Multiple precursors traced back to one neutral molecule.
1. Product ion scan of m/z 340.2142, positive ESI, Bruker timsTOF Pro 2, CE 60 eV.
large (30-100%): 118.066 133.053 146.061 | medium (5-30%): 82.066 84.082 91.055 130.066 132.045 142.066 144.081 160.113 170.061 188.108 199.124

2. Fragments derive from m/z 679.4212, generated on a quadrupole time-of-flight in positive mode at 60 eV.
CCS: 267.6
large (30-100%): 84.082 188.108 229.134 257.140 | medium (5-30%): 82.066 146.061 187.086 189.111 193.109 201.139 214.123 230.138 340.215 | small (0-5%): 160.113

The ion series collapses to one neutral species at 339.2069 from 340.2142 as [M+H]+, 339.2070 from 679.4212 as [2M+H]+.
{"formula": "C19H25N5O", "fragments": "from the [M+H]+ precursor, 146.061 C9H8NO+, 133.053 C6H5N4+, 132.045 C8H6NO+, 118.066 C8H8N+, 82.066 C5H8N+", "smiles": "Cc1c(C(=O)N2CC(C)Cc3ccccc32)nnn1C1CCNCC1"}
